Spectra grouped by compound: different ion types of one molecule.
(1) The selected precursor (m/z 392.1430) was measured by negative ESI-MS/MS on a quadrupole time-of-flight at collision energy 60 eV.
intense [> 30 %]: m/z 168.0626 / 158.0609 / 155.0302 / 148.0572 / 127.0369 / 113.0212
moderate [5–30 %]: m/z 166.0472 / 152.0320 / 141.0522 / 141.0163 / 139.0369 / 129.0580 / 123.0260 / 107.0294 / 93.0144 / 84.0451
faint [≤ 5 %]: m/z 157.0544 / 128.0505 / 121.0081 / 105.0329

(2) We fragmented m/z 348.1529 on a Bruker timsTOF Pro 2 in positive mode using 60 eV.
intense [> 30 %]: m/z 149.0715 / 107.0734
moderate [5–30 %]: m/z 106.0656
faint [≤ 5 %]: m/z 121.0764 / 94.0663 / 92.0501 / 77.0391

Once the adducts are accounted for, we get 347.1448 from 392.1430 as [M+HCOO]-; 347.1456 from 348.1529 as [M+H]+.
- Which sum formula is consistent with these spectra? C18H19F2N3O2
- Major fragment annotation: from the [M+HCOO]- precursor, 168.0626 C9H8F2N-, 158.0609 C10H8NO-, 148.0572 C9H7FN-, 127.0369 C7H5F2-, 113.0212 C6H3F2-
- Molecular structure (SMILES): Cc1ccc(CNC(=O)N2CCOC(c3ccc(F)c(F)c3)C2)cn1
